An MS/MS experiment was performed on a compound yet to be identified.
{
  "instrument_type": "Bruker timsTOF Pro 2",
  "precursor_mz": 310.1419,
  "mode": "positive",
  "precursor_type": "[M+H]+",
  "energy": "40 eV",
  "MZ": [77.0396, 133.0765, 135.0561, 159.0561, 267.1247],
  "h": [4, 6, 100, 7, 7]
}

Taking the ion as [M+H]+, the neutral mass is 310.1419 - 1.0073 = 309.1346 Da.
35 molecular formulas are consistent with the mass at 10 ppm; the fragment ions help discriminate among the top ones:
C12H16FN7O2 -1.1 ppm, 100%
C15H15N7O +2.6 ppm, 100%
C14H19N3O5 +7.0 ppm, 100%
Explained-intensity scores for C15H15N7O and C14H19N3O5 are indistinguishable; the molecular formula is C15H15N7O (+2.6 ppm, RDBE 12).
Proposed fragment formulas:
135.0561 C7H7N2O+, loss of C8H9N5
77.0396 C6H5+, loss of C9H11N7O; phenyl
Matched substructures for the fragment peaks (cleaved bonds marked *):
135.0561 *C(=O)c1n[nH]c2c1CCC2
77.0396 *c1cccc(*)c1
It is N-[3-(1-methyl-1H-1,2,3,4-tetrazol-5-yl)phenyl]-1H,4H,5H,6H-cyclopenta[c]pyrazole-3-carboxamide, C15H15N7O; SMILES string Cn1nnnc1-c1cccc(NC(=O)c2n[nH]c3c2CCC3)c1.
